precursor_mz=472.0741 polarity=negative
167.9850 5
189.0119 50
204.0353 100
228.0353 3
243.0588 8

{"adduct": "[M+HCOO]-", "neutral_mass": "427.0757", "formula": "C21H18ClN3O3S", "fragments": "167.9850 C7H3ClNO2-", "name": "N-(3-chloro-4-methoxyphenyl)-2-[6-(4-methoxyphenyl)imidazo[2,1-b][1,3]thiazol-3-yl]acetamide", "smiles": "COc1ccc(-c2cn3c(CC(=O)Nc4ccc(OC)c(Cl)c4)csc3n2)cc1", "instrument": "Orbitrap ID-X", "collision_energy": "NCE 60%"}
